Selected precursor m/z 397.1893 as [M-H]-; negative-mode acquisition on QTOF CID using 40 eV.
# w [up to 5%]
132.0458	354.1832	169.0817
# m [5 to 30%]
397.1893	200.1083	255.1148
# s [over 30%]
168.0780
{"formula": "C21H26N4O4", "smiles": "C(=O)(C(CC(C)C)N1Cc2ccccc2C1=O)N1CCCC2(C1)NC(=O)NC2=O"}
